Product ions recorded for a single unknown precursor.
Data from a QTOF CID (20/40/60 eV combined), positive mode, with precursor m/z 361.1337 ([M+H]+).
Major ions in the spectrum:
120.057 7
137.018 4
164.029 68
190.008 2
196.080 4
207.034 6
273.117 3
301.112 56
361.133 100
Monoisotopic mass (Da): 360.1256
Which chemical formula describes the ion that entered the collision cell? C17H21N4O3S+
Formula: C17H20N4O3S
Double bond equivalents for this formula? 10
In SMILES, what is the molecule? COC(=O)C1(NC(=O)c2cnc(-c3ncccn3)s2)CCCCCC1
Name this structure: methyl 1-[2-(pyrimidin-2-yl)-1,3-thiazole-5-amido]cycloheptane-1-carboxylate
